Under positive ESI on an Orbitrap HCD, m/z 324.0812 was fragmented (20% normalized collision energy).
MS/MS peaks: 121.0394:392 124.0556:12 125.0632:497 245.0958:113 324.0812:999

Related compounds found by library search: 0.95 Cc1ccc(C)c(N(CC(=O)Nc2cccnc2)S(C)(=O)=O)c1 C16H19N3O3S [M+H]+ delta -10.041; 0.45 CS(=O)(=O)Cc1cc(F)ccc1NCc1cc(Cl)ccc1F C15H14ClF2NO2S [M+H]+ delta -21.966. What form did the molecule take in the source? [M+H]+. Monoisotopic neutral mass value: 323.0740. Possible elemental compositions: C14H14FN3O3S (-0.2 ppm), C12H16F3N3S2 (+0.5 ppm), C17H10F5N (+1.8 ppm), C14H12ClF2N5 (-3.1 ppm); 36 CHNOPSFCl formulas within 5 ppm. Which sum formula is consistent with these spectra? C14H14FN3O3S. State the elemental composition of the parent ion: C14H15FN3O3S+. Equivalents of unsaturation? 9. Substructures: amide; aniline nitrogen; sulfonamide; benzene ring; pyridine; aryl fluoride. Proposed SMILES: c1ccc(F)cc1N(CC(=O)Nc1cccnc1)S(C)(=O)=O.
